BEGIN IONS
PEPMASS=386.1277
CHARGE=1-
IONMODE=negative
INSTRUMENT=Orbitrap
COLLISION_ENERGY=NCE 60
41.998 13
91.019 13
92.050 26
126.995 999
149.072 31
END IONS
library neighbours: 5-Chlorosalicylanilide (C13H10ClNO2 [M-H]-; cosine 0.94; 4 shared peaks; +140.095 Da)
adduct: [M-H]-
candidate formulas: C20H22ClN3O3 (0.0 ppm), C19H14FN9 (-1.7 ppm), C15H22ClF4N3O2 (+3.4 ppm), C14H26FNO8S (-3.5 ppm), C17H29Cl2F2NS (-4.1 ppm); 53 CHNOPSFCl formulas within 5 ppm
formula: C20H22ClN3O3
precursor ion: C20H21ClN3O3-
fragments: 149.072 C8H9N2O-, 126.995 C6H4ClO-
rdbe: 11
groups: amide, urea, benzene ring, piperidine, aryl chloride
smiles: c1ccc(OC2CCN(C(=O)Nc3cccc(C(=O)NC)c3)CC2)c(Cl)c1
